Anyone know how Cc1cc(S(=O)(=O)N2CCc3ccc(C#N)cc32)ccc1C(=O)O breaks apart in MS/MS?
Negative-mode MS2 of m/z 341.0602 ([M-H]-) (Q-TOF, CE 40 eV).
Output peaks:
abundant (>30%): 90.0475,154.0097 | less abundant (5-30%): 141.0453,143.0614
